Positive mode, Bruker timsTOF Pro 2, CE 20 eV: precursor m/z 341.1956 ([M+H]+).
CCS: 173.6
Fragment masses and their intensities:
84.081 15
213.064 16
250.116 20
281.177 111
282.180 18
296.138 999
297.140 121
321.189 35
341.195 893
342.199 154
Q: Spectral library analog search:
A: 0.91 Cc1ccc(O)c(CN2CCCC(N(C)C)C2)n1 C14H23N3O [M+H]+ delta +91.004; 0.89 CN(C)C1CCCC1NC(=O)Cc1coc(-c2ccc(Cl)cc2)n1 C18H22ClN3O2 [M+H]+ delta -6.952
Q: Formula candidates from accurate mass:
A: C18H28O6 (-0.8 ppm), C17H23F3N4 (+2.5 ppm), C14H24N6O4 (+7.1 ppm); 35 CHNOPSFCl formulas within 10 ppm
Q: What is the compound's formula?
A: C17H23F3N4
Q: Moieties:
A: tertiary amine; aniline nitrogen; nitrile; benzene ring; piperidine; trifluoromethyl
Q: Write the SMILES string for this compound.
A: CN(C)C1CCN(CCNc2cc(C#N)ccc2C(F)(F)F)CC1
